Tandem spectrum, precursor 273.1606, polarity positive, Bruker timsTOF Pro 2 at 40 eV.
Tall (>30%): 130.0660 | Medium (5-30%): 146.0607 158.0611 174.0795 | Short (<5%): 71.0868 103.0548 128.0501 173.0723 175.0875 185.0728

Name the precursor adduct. [M+H]+
Predicted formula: C16H20N2O2
Structure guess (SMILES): CCC(C)(C)C(=O)NCc1cc(=O)[nH]c2ccccc12
Exam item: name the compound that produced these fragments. 2,2-dimethyl-N-[(2-oxo-1,2-dihydroquinolin-4-yl)methyl]butanamide
